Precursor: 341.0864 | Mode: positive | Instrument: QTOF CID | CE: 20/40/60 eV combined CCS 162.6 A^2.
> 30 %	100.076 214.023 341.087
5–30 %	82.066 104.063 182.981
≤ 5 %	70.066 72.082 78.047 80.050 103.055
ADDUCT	[M+H]+
FORMULA	C15H21BrN2O2
FRAGMENTS	214.023 C9H13BrN+; 182.981 C8H8Br+; 104.063 C8H8+; 100.076 C5H10NO+; 82.066 C5H8N+; 72.082 C4H10N+
SMILES	CC1OCCNC1C(=O)N(C)CCc1ccc(Br)cc1
